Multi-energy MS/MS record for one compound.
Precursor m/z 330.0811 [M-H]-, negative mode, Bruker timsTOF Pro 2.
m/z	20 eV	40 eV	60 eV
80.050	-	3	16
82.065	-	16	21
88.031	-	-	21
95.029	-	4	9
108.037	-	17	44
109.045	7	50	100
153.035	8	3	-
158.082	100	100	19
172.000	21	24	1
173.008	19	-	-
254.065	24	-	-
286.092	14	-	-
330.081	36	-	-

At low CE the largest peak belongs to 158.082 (C7H12NO3-); by high CE, 109.045 (C7H6F-) is largest.
FRAGMENTS	286.092 C13H17FNO3S-, 254.065 C12H13FNO2S-, 173.008 C7H6FO2S-, 172.000 C7H5FO2S-, 158.082 C7H12NO3-, 109.045 C7H6F-, 108.037 C7H5F-, 88.031 C7H4-
FORMULA	C14H18FNO5S
SMILES	O(C)CC1(C(=O)O)CCCN1S(=O)(=O)Cc1cccc(F)c1
